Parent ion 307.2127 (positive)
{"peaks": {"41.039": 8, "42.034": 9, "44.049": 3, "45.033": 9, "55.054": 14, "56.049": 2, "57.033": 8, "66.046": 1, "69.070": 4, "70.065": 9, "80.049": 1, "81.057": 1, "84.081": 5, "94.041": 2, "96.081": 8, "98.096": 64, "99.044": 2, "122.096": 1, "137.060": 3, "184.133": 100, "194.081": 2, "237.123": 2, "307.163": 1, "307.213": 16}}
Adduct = [M+H]+
Neutral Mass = 306.2056
Formula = C16H26N4O2
Precursor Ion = C16H27N4O2+
Fragments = 184.133 C10H18NO2+; 98.096 C6H12N+; 55.054 C4H7+; 45.033 C2H5O+; 42.034 C2H4N+
Smiles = Cc1cnc(N(C)C2CCCN(CC3COCCO3)C2)nc1
Name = N-{1-[(1,4-dioxan-2-yl)methyl]piperidin-3-yl}-N,5-dimethylpyrimidin-2-amine
Instrument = Orbitrap ID-X, MSn scans merged into one pseudo-MS2
Collision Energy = merged NCE 20/30/40/60
